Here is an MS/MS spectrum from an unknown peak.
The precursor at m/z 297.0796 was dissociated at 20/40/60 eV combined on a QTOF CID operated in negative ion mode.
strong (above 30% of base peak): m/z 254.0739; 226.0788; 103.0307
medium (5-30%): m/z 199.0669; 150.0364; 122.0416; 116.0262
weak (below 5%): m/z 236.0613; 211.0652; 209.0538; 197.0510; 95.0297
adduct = [M-H]-
formula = C15H11FN4O2
smiles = N#Cc1ccc(C(=O)NC(C(N)=O)c2ccc(F)cc2)nc1
